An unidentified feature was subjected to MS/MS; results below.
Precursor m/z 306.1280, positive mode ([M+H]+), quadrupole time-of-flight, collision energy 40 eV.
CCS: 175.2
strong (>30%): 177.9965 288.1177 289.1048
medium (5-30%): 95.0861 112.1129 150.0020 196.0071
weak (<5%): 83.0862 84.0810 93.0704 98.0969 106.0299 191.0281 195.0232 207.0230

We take [M+H]+, so the intact neutral weighs 306.1280 - 1.0073 = 305.1207 Da.
Tolerance 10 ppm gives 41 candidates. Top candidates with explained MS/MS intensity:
C7H21ClFN7OS +2.1 ppm, 86%
C9H18F3N3O5 +2.8 ppm, 90%
C15H19N3O2S +3.0 ppm, 98%
best_formula=C15H19N3O2S ppm_error=+3.0 rdbe=8
The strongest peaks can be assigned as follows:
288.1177 C15H18N3OS+, loss of water (H2O)
177.9965 C8H4NO2S+, loss of C7H16N2
150.0020 C7H4NOS+, loss of C8H16N2O
112.1129 C7H14N+, loss of C8H6N2O2S
95.0861 C7H11+, loss of C8H9N3O2S
Possible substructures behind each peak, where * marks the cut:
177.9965 *C(=O)c1csc(-c2ccoc2)n1
150.0020 *c1csc(-c2ccoc2)n1
This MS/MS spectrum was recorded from c1(C(=O)N2CCCC(C)C2CN)csc(-c2ccoc2)n1, which has the formula C15H19N3O2S.
WARNING: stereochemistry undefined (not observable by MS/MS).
